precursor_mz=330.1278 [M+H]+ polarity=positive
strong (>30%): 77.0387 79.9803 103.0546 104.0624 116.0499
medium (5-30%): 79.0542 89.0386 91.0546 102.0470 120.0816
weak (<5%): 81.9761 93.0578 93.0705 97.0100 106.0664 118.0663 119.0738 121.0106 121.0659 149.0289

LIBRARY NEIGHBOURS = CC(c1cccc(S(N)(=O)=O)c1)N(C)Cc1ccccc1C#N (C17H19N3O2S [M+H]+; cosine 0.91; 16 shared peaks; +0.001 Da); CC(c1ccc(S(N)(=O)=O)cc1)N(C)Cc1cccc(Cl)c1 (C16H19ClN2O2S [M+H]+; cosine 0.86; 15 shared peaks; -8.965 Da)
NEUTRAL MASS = 329.1198
FORMULA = C17H19N3O2S
FRAGMENTS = 116.0499 C8H6N+, 104.0624 C8H8+, 103.0546 C8H7+, 79.9803 H2NO2S+, 77.0387 C6H5+
SMILES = CC(c1cccc(S(N)(=O)=O)c1)N(C)Cc1ccc(C#N)cc1
INSTRUMENT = Bruker timsTOF Pro 2
COLLISION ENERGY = 60 eV
CCS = 183.7
